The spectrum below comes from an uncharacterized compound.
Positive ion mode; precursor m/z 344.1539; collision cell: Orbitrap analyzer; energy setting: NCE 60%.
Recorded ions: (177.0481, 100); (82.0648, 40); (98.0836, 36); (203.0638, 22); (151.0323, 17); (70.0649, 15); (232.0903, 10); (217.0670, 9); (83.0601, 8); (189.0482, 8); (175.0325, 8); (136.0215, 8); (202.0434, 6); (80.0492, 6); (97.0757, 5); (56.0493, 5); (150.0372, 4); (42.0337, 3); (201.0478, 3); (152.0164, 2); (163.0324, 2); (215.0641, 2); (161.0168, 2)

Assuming [M+H]+, what neutral mass results? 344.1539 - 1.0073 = 343.1466 Da.
Searched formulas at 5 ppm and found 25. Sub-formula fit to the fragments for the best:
C17H21N5OS -0.2 ppm, 100%
C11H20F3N5O4 -0.3 ppm, 87%
C14H22FN5O2S -3.5 ppm, 96%
C15H26N3O2PS -5.0 ppm, 96%
Formula C17H21N5OS matches the most product ion signal (-0.2 ppm, 10 rings plus double bonds).
Fragments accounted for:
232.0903 C12H14N3S+, loss of C5H8N2O
203.0638 C11H11N2S+, loss of C6H11N3O
177.0481 C9H9N2S+, loss of C8H13N3O
151.0323 C7H7N2S+, loss of C10H15N3O
98.0836 C5H10N2+, loss of C12H12N3OS
82.0648 C5H8N+, loss of C12H14N4OS
70.0649 C4H8N+, loss of C13H14N4OS
Cleaved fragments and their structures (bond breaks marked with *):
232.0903 *CN1CCN(c2nsc3ccccc23)CC1
203.0638 *CCN(CC*)c1nsc2ccccc12
151.0323 *N(*)c1nsc2ccccc12
98.0836 *CN1CCN(*)CC1
The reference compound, s1nc(N2CCN(Cc3nc(C(C)C)no3)CC2)c2ccccc12, has the formula C17H21N5OS.
